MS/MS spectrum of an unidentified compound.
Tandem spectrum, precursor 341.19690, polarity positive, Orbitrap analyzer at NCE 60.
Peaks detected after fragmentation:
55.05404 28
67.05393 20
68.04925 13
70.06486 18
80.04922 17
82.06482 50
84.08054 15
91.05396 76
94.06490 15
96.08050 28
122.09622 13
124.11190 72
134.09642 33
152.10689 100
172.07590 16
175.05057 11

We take [M+H]+, so the intact neutral weighs 341.19690 - 1.0073 = 340.1896 Da.
Filtering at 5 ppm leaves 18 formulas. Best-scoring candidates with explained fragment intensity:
C19H24N4O2 -0.9 ppm, 100%
C14H25ClN8 +1.6 ppm, 79%
C12H21FN10O +3.6 ppm, 98%
C16H25FN4O3 -4.2 ppm, 95%
The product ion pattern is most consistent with C19H24N4O2 (mass error -0.9 ppm, RDBE 10).
What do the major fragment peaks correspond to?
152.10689 C9H14NO+, loss of C10H11N3O
134.09642 C9H12N+, loss of C10H13N3O2
124.11190 C8H14N+, loss of C11H11N3O2
96.08050 C6H10N+, loss of C13H15N3O2
91.05396 C7H7+, loss of C12H18N4O2
82.06482 C5H8N+, loss of C14H17N3O2
70.06486 C4H8N+, loss of C15H17N3O2
67.05393 C5H7+, loss of C14H18N4O2
55.05404 C4H7+, loss of C15H18N4O2
Rough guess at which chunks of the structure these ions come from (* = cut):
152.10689 *C(=O)C1CCN(C2CC2)CC1
124.11190 *C1CCN(C2CC2)CC1
Answer: C19H24N4O2, C1(N2CCC(C(=O)Nc3ccc4[nH]c(C(=O)NC)cc4c3)CC2)CC1
A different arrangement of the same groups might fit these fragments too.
